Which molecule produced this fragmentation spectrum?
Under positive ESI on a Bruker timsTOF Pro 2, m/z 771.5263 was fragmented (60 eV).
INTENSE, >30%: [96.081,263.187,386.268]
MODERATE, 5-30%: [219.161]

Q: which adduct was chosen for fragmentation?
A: [2M+H]+
Q: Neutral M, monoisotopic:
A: 385.2590
Q: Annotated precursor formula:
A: C40H63N14O2+
Q: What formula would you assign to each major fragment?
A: 386.268 C20H32N7O+, 263.187 C14H23N4O+, 219.161 C12H19N4+, 96.081 C6H10N+
Q: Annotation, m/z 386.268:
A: C20H32N7O+
Q: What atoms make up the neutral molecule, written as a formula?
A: C20H31N7O
Q: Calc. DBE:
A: 9
Q: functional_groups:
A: tertiary amine, piperidine
Q: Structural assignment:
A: CC(C)N(C)c1cnn(C2CCCN(Cc3nnc(C4CC4)n3C)C2)c(=O)c1
